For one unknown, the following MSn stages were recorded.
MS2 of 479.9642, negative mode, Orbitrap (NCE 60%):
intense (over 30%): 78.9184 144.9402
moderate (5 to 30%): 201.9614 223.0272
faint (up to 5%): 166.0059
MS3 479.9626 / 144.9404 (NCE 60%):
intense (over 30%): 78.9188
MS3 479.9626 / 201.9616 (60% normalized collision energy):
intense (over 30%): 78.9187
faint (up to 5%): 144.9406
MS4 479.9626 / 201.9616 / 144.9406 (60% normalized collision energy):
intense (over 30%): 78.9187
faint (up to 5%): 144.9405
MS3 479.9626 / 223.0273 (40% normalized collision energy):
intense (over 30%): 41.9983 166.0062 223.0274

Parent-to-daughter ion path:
C18H13BrCl2N5O2-, minus C15H11Cl2N3O2 gives C3H2BrN2-
C18H13BrCl2N5O2-, minus C8H5BrClN3 gives C10H8ClN2O2-
Q: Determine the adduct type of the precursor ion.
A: [M-H]-
Q: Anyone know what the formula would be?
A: C18H14BrCl2N5O2
Q: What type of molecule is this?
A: Organoheterocyclic compounds > Pyridines and derivatives > Pyrazolylpyridines
Q: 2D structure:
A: CNC(=O)c1cc(Cl)cc(C)c1NC(=O)c1cc(Br)nn1-c1ncccc1Cl
Q: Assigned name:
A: Chlorantraniliprole
